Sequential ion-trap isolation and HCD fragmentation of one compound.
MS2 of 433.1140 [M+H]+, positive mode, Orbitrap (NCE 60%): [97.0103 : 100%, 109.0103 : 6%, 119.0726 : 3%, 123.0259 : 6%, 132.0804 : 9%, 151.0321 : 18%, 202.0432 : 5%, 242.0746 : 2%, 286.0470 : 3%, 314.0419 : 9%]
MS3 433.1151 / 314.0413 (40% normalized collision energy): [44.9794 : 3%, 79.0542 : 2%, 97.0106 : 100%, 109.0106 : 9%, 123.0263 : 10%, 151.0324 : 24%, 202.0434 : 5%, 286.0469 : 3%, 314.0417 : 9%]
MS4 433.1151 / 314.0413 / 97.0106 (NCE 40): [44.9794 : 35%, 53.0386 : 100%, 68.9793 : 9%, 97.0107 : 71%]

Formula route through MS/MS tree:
C23H21N4OS2+, minus C8H9N gives C15H12N3OS2+, minus C10H7N3OS gives C5H5S+
What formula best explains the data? C23H20N4OS2
Best-matching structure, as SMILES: c1cccc2c1N(C(=O)CSc1nnc(Cc3cccs3)n1-c1ccccc1)CC2
